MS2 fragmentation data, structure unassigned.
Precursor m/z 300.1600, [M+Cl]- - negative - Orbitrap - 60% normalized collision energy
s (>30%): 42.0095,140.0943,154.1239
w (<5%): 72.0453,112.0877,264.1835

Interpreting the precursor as [M+Cl]- gives M = 300.1600 - 34.9694, i.e. 265.1906 Da.
Considering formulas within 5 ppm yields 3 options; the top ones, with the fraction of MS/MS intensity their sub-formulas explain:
C13H23N5O +1.3 ppm, 100%
C10H24FN5O2 -3.0 ppm, 3%
C11H28N3O2P -5.0 ppm, 3%
Formula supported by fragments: C13H23N5O, +1.3 ppm, RDBE 5.
So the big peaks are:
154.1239 C9H16NO-, loss of C4H7ClN4
140.0943 C5H10N5-, loss of C8H13ClO
72.0453 C3H6NO-, loss of C10H17ClN4
The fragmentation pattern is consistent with CC(CN(C)C(=O)C1CCCC1(C)C)c1nn[nH]n1, formula C13H23N5O.
